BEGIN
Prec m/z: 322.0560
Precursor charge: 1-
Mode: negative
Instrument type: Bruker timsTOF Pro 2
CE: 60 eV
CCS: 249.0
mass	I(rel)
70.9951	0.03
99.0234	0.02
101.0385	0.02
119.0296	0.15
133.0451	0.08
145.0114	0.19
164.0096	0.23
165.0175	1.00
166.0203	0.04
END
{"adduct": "[M-H]-", "neutral_mass": "323.0628", "precursor_ion": "C15H13FNO4S-", "fragments": "165.0175 C9H6FS-, 164.0096 C9H5FS-, 145.0114 C9H5S-", "formula": "C15H14FNO4S", "rdbe": "9", "groups": "carboxylic acid, amide, benzene ring, morpholine, thiophene, aryl fluoride", "smiles": "Cc1c(C(=O)N2CCOCC2C(=O)O)sc2cccc(F)c12"}
